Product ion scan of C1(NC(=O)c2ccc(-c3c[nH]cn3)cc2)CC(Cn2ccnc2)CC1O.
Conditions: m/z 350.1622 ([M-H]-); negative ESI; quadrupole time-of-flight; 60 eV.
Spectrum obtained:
67.0325(8%) | 116.0501(15%) "C8H6N-" | 141.0455(21%) "C9H5N2-" | 142.0533(100%) "C9H6N2-" | 143.0612(100%) "C9H7N2-" | 156.0692(5%) | 168.0568(98%) "C10H6N3-" | 171.0564(10%) "C10H7N2O-" | 186.0671(18%) "C10H8N3O-" | 198.0672(11%) "C11H8N3O-" | 212.0833(6%) "C12H10N3O-" | 252.1136(5%) "C15H14N3O-"
CCS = 198.0
